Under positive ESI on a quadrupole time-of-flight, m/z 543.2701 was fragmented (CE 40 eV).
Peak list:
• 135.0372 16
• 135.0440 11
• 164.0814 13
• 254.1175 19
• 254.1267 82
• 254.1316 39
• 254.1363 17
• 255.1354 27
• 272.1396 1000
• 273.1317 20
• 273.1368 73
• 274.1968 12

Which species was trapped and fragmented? [2M+H]+. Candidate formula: C15H17N3O2. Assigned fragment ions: 272.1396 C15H18N3O2+. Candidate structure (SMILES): COc1ccc(C(=O)Nc2[nH]nc(C3CC3)c2C)cc1.
